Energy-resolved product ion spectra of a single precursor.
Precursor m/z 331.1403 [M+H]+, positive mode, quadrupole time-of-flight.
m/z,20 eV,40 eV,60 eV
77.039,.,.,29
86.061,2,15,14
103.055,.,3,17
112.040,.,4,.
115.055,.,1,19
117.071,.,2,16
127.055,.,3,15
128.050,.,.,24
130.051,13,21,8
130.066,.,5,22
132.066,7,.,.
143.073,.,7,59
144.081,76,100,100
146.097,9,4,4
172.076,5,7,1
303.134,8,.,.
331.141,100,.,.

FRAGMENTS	130.051 C5H8NO3+, 86.061 C4H8NO+, 77.039 C6H5+
FORMULA	C16H18N4O4
SMILES	Cc1c(CC(=O)N2CCOC(C(=O)O)C2)nnn1-c1ccccc1
